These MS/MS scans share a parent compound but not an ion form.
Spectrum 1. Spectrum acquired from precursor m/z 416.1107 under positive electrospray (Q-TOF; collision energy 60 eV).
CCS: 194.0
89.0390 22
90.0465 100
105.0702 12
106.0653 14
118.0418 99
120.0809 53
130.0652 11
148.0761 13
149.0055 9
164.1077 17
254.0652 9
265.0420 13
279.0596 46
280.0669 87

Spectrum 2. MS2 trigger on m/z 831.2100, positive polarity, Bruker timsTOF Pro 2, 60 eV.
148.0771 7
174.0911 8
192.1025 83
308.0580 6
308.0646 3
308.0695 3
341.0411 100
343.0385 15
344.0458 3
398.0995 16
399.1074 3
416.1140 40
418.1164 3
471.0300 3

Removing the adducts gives 415.1034 from 416.1107 as [M+H]+; 415.1014 from 831.2100 as [2M+H]+.
Q: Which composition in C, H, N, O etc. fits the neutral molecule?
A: C20H21N3O3S2
Q: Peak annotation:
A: from the [M+H]+ precursor, 164.1077 C10H14NO+, 120.0809 C8H10N+, 106.0653 C7H8N+, 90.0465 C7H6+, 89.0390 C7H5+
Q: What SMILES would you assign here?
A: c12nc(SCc3ccc(C(=O)NCCCO)cc3)[nH]c(=O)c1c1c(s2)CCC1
